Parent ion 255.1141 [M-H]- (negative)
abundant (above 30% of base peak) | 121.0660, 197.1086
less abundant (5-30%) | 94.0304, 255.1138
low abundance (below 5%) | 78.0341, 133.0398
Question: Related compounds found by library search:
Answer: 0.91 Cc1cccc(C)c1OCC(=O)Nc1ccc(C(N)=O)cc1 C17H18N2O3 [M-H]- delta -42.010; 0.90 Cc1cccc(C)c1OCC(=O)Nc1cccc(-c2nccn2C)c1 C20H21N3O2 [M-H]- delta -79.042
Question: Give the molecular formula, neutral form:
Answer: C15H16N2O2
Question: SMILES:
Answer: Cc1ccc(OCC(=O)Nc2cccnc2)c(C)c1
Question: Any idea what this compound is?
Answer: 2-(2,4-dimethylphenoxy)-N-(pyridin-3-yl)acetamide
Question: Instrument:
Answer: Bruker timsTOF Pro 2
Question: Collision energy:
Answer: 20 eV
Question: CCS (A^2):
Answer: 166.1
